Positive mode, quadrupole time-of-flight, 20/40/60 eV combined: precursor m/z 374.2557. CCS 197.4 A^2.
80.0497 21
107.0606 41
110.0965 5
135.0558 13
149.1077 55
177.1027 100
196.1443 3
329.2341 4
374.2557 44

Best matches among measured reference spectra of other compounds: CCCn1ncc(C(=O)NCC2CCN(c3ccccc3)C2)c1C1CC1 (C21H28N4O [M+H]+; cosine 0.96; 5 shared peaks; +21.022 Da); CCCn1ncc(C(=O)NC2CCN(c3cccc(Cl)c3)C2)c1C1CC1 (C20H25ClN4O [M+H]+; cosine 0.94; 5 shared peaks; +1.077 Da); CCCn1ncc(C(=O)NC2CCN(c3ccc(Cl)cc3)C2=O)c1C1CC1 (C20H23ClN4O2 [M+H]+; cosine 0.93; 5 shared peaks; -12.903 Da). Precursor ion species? [M+H]+. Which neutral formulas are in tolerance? C20H31N5O2 (+1.7 ppm), C18H36N3O3P (-2.7 ppm), C19H35NO6 (+5.3 ppm); 20 CHNOPSFCl formulas within 10 ppm. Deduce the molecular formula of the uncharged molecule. C20H31N5O2. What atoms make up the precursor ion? C20H32N5O2+. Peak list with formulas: 177.1027 C10H13N2O+, 149.1077 C9H13N2+, 107.0606 C6H7N2+. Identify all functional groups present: amide, tertiary amine, piperidine, pyrrolidine, pyrazole. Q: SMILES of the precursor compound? CCCn1ncc(C(=O)N2CCC(N3CCCC3C(N)=O)CC2)c1C1CC1.
